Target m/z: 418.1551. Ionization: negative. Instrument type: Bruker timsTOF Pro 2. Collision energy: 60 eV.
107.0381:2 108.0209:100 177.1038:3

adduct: [M-H]-
formula: C19H25N5O4S
fragments: 177.1038 C10H13N2O-; 108.0209 C4H2N3O-
rdbe: 10
groups: sulfone; methoxy; aniline nitrogen; urea; benzene ring; piperazine; pyrazole
smiles: C1C(n2nccc2NC(=O)N2CCN(c3ccccc3OC)CC2)CCS1(=O)=O
